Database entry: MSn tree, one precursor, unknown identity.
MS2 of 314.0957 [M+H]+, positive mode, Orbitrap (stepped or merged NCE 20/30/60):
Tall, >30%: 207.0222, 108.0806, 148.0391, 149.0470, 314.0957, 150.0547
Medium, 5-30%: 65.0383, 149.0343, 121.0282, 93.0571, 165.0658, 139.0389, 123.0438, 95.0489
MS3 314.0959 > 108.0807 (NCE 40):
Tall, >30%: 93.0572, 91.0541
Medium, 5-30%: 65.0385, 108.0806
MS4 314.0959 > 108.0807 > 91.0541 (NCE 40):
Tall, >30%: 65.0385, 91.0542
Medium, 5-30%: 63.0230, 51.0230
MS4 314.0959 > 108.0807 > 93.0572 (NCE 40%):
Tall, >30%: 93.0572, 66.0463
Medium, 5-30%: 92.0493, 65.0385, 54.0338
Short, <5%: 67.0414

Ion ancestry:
C16H16N3O2S+ -(C9H6N2O2S)-> C7H10N+ -(H3N)-> C7H7+
C16H16N3O2S+ -(C9H6N2O2S)-> C7H10N+ -(CH3)-> C6H7N+
Best-fit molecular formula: C16H15N3O2S. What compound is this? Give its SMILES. Cc1cccc(NC(=S)NN=Cc2ccc3c(c2)OCO3)c1.
